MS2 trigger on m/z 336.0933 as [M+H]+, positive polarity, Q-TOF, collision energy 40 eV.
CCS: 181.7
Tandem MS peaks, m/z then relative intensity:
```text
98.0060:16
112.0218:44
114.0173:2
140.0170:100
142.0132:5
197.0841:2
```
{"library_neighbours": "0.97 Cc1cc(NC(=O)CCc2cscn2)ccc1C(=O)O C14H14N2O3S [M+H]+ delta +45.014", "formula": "C16H18ClN3OS", "fragments": "140.0170 C6H6NOS+; 112.0218 C5H6NS+; 98.0060 C4H4NS+", "smiles": "O=C(CCc1nccs1)N1CCN(c2cccc(Cl)c2)CC1", "name": "1-[4-(3-chlorophenyl)piperazin-1-yl]-3-(1,3-thiazol-2-yl)propan-1-one"}
